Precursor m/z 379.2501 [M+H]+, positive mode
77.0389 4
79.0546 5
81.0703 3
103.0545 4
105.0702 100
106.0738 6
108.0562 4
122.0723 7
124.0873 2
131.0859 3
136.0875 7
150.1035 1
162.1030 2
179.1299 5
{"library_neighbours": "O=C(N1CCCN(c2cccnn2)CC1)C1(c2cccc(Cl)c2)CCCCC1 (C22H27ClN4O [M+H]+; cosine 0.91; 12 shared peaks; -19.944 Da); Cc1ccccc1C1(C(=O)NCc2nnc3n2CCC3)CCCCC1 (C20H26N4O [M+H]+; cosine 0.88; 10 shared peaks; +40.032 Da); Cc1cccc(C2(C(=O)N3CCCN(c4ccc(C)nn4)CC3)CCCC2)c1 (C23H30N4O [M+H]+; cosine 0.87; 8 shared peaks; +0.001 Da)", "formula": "C23H30N4O", "diagnostic_ions": "77.0389 = phenyl", "groups": "amide; benzene ring", "smiles": "Cc1cccc(C2(C(=O)N3CCCN(c4cccnn4)CC3)CCCCC2)c1", "name": "1-[1-(3-methylphenyl)cyclohexanecarbonyl]-4-(pyridazin-3-yl)-1,4-diazepane", "instrument": "Bruker timsTOF Pro 2", "collision_energy": "60 eV", "ccs": "186.2"}
